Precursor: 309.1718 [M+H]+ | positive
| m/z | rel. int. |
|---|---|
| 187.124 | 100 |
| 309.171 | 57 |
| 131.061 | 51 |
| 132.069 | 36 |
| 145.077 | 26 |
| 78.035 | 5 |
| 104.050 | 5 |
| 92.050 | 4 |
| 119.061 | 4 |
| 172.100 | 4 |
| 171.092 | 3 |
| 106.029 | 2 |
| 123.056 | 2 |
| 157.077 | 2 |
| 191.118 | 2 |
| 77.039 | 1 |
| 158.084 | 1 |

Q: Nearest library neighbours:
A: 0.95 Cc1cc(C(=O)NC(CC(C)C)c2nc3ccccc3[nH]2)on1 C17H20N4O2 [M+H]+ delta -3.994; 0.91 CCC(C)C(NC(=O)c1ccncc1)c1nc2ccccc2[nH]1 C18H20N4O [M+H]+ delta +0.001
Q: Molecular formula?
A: C18H20N4O
Q: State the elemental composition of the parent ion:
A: C18H21N4O+
Q: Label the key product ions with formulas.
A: 187.124 C12H15N2+; 132.069 C8H8N2+; 131.061 C8H7N2+
Q: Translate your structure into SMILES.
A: n1ccccc1C(=O)NC(CC(C)C)c1nc2ccccc2[nH]1
Q: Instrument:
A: Bruker timsTOF Pro 2
Q: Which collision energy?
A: stepped 20/40/60 eV
Q: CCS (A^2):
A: 176.9
